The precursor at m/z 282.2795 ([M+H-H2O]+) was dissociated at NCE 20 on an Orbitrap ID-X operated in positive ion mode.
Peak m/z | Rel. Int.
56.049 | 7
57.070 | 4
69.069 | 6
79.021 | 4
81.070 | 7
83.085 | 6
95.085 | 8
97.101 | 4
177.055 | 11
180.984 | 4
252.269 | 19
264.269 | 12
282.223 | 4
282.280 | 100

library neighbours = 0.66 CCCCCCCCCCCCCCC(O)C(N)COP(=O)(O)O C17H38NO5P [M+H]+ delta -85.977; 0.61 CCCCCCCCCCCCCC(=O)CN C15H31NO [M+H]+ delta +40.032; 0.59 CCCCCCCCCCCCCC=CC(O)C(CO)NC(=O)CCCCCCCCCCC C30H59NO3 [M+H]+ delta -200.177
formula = C18H37NO2
precursor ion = C18H36NO+
fragments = 264.269 C18H34N+; 252.269 C17H34N+; 95.085 C7H11+
diagnostic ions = 264.269 = d18:1 sphingoid base; 57.070 = butyl cation
rdbe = 1
class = Organic nitrogen compounds > Organonitrogen compounds > Amines
np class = Fatty acids / Sphingolipids
name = sphingosine
smiles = CCCCCCCCCCCCCC=CC(O)C(N)CO
reported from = Homo sapiens
